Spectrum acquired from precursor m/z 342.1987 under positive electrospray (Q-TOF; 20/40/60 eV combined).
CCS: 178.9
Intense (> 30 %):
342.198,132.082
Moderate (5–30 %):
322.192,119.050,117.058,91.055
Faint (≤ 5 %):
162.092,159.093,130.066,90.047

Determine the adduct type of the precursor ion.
[M+H]+
Which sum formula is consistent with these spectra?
C20H24FN3O
Which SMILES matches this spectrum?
CN(C)C(=O)c1cccc(CN2CCC(F)(c3ccccn3)CC2)c1
